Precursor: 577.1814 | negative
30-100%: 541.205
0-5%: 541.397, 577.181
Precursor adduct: [M+Cl]-. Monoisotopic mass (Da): 542.2141. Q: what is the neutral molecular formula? C28H29F3N4O4. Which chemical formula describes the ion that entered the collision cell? C28H29ClF3N4O4-. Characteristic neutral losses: ClH (hydrogen chloride) to 541.205. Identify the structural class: Bipyridines and oligopyridines. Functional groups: amide, benzene ring, pyridine, morpholine, trifluoromethyl. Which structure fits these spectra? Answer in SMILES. Cc1ncc(NC(=O)c2cccc(C(F)(F)F)c2)cc1-c1cnc(OC2CCOCC2)c(N2CCOCC2)c1. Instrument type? Orbitrap ID-X. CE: NCE 15.
